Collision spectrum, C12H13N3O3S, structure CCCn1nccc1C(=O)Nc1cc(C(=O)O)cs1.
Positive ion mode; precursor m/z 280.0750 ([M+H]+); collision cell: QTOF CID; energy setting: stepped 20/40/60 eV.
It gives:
95.025=1.00 C4H3N2O+
126.002=0.49 C5H4NOS+
280.076=0.18 C12H14N3O3S+
238.028=0.10 C9H8N3O3S+
220.018=0.07 C9H6N3O2S+
98.006=0.05 C4H4NS+
137.071=0.03 C7H9N2O+
